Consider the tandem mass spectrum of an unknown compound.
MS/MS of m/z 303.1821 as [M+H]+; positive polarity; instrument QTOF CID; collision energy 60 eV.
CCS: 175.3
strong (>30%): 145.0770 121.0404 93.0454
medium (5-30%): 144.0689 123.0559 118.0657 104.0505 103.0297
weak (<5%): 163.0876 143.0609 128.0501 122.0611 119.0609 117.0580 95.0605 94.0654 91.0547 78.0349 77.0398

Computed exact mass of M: 302.1743
Formula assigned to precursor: C16H23N4O2+
Determine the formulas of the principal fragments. 145.0770 C9H9N2+, 121.0404 C6H5N2O+, 93.0454 C5H5N2+
What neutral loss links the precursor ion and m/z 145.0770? C7H14N2O2
Chemical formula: C16H22N4O2
Substructure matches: amide; lactam; aniline nitrogen; pyridine; piperidine
Structure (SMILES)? CC(C)Nc1ncccc1C(=O)N1CCCC2C(=O)NCC21
